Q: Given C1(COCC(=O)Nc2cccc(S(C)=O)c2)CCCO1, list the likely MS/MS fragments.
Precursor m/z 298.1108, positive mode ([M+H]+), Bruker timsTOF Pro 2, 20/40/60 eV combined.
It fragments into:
- Major [30-100%]: 85.0655; 115.0760; 214.0542; 298.1117
- Moderate [5-30%]: 93.0581; 104.0501; 105.0577; 133.0529; 153.0248; 156.0482; 168.0486; 199.0306
CCS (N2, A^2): 171.0
